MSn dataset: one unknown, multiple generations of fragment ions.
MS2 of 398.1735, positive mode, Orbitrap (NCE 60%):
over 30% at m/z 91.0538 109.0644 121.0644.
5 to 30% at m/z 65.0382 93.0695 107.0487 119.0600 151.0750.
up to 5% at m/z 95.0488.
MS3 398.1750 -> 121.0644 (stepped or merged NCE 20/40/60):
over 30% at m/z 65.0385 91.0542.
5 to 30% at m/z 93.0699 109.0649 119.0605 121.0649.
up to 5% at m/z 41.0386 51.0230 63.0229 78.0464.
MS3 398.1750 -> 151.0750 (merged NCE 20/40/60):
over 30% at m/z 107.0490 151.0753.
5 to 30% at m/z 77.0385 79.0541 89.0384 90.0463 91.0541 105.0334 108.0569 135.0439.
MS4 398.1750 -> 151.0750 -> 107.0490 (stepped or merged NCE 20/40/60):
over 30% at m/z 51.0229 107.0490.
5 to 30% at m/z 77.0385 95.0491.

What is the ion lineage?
C26H24NO3+ -(C18H15NO2)-> C8H9O+
Anyone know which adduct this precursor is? [M+H]+
What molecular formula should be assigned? C26H23NO3
SMILES: COc1ccccc1Cn1cc(C(=O)c2ccc(C)c(C)c2)c(=O)c2ccccc21
